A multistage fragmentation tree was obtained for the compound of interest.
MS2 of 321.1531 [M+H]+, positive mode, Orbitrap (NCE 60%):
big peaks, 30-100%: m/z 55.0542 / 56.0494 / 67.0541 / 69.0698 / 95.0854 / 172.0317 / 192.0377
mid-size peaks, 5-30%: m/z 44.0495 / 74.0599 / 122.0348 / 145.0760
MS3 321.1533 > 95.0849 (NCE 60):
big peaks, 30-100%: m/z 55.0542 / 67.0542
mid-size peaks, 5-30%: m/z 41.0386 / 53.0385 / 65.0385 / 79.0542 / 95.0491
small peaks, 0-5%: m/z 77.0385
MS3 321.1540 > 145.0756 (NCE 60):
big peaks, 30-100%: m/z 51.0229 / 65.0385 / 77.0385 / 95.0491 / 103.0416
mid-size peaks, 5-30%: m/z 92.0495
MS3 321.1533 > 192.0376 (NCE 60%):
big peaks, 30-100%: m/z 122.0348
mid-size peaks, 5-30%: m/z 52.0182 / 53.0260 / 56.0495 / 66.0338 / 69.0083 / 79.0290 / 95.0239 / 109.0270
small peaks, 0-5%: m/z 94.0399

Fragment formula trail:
C13H20F3N4O2+ -(C6H9F3N4O2)-> C7H11+
C13H20F3N4O2+ -(C7H15NO)-> C6H5F3N3O+
What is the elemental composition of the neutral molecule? C13H19F3N4O2. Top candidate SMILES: FC(F)(F)Cn1ccc(NC(=O)NC2CCOC(C)(C)C2)n1. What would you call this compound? 1-(2,2-dimethyloxan-4-yl)-3-[1-(2,2,2-trifluoroethyl)-1H-pyrazol-3-yl]urea.
